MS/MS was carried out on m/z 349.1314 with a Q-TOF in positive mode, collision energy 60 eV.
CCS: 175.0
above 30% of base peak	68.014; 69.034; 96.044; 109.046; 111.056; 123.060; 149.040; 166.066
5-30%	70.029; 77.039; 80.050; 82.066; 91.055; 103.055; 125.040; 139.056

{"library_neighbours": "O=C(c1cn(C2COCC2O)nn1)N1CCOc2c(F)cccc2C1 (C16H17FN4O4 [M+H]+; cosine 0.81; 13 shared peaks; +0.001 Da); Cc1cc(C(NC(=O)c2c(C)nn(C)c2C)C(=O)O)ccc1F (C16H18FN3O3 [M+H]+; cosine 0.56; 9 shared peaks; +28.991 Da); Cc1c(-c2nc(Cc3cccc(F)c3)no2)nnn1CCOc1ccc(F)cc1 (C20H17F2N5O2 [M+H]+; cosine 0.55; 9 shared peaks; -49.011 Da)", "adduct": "[M+H]+", "formula": "C16H17FN4O4", "fragments": "166.066 C9H9FNO+; 149.040 C9H6FO+; 125.040 C7H6FO+; 123.060 C8H8F+; 109.046 C7H6F+; 70.029 C3H4NO+; 69.034 C4H5O+; 68.014 C3H2NO+", "rdbe": "10", "groups": "amide; alcohol; benzene ring; aryl fluoride", "smiles": "C1CN(C(=O)c2cn(C3COCC3O)nn2)Cc2c(F)cccc2O1"}
